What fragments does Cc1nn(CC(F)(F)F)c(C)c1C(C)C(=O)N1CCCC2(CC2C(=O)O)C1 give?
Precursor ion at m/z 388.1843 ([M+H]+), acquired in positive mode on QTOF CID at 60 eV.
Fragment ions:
96.081: 5 "C6H10N+";
122.084: 5 "C7H10N2+";
124.037: 7;
135.092: 11 "C8H11N2+";
150.053: 15;
165.081: 7 "C9H10FN2+";
185.089: 8 "C9H11F2N2+";
205.095: 100 "C9H12F3N2+"
